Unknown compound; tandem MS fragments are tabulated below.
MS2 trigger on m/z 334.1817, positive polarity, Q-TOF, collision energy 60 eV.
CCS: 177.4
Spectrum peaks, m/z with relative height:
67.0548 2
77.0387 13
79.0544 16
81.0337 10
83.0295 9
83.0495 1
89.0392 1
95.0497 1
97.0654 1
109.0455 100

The [M+H]+ assignment implies a neutral mass of 334.1817 - 1.0073 = 333.1744 Da.
Accurate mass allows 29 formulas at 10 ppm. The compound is C19H24FNO3 (+1.2 ppm, 8 rings plus double bonds).
Taking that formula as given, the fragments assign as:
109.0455 C7H6F+, loss of C12H19NO3; fluorobenzyl
81.0337 C5H5O+, loss of C14H20FNO2
79.0544 C6H7+, loss of C13H18FNO3
77.0387 C6H5+, loss of C13H20FNO3; phenyl
The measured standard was N-[(3-fluorophenyl)methyl]-N-[(oxolan-2-yl)methyl]-7-oxabicyclo[2.2.1]heptane-2-carboxamide (C19H24FNO3), SMILES C1C2CCC(O2)C1C(=O)N(Cc1cccc(F)c1)CC1CCCO1.
